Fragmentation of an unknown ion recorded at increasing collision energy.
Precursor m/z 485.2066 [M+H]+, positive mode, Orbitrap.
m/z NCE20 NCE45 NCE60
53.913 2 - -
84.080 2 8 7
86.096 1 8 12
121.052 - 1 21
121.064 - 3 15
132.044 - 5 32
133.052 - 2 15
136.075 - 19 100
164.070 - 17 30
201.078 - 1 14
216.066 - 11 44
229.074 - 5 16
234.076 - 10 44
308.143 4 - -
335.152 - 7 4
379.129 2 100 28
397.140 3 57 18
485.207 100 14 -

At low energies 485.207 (C29H29N2O5+) dominates the spectrum; 136.075 (C8H10NO+) does so at high energies.
{"fragments": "379.129 C21H19N2O5+, 229.074 C13H11NO3+, 216.066 C12H10NO3+, 201.078 C12H11NO2+, 164.070 C9H10NO2+, 136.075 C8H10NO+, 133.052 C8H7NO+, 132.044 C8H6NO+", "formula": "C29H28N2O5", "smiles": "CCOc1ccc2c(c1)c(=O)c(C(=O)c1ccc(CC)cc1)cn2CC(=O)Nc1ccccc1OC"}
